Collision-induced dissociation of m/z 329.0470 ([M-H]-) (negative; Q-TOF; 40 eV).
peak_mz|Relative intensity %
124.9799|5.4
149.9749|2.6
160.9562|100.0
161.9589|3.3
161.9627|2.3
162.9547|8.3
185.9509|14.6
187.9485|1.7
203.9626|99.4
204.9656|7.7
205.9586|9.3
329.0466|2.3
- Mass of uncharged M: 330.0538
- What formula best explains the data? C14H16Cl2N2O3
- Major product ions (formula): 203.9626 C7H4Cl2NO2-, 185.9509 C7H2Cl2NO-, 160.9562 C6H3Cl2O-, 124.9799 C6H2ClO-
- Sum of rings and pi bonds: 7
- Tentative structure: O=C(NCCC(=O)N1CCCC1)c1ccc(Cl)c(Cl)c1O
